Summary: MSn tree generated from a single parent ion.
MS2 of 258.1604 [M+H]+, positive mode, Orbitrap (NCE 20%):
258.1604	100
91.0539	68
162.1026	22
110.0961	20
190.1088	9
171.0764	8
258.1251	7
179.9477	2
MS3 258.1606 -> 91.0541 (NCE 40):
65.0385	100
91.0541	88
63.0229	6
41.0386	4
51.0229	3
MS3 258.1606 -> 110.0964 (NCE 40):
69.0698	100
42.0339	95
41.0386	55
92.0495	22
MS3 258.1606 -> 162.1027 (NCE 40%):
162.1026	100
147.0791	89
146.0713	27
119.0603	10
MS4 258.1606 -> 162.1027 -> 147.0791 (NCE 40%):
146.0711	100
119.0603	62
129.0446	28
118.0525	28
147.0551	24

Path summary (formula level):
C15H20N3O+ -(C8H13N3O)-> C7H7+
C15H20N3O+ -(C6H8O)-> C9H12N3+ -(CH3)-> C8H9N3+
FORMULA	C15H19N3O
SMILES	c1ccc(CNc2nnc(CC3CCCC3)o2)cc1
